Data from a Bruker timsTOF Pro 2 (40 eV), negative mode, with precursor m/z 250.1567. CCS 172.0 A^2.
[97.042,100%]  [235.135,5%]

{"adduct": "[M-H]-", "neutral_mass": "251.1634", "formula": "C13H21N3O2", "fragments": "235.135 C12H17N3O2-, 97.042 C4H5N2O-", "groups": "amide, imidazole", "smiles": "Cn1cc(C(=O)NC2CCC(C)(C)CC2)[nH]c1=O", "name": "N-(4,4-dimethylcyclohexyl)-1-methyl-2-oxo-2,3-dihydro-1H-imidazole-4-carboxamide"}
